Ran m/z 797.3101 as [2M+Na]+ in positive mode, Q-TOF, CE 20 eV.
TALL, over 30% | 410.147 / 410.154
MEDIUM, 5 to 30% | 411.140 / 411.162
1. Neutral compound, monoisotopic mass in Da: 387.1594
2. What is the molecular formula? C20H22FN3O4
3. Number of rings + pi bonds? 11
